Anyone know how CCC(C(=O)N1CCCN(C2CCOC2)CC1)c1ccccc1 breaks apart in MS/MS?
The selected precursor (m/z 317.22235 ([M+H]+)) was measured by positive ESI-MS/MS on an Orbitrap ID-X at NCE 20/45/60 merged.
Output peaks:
m/z 58.06487 <7> 72.08048 <2> 91.05389 <100> 99.09137 <2> 101.10702 <3> 114.09107 <5> 119.08527 <38> 128.10677 <3> 143.11775 <4> 171.14912 <27> 204.13819 <18> 317.22188 <87>
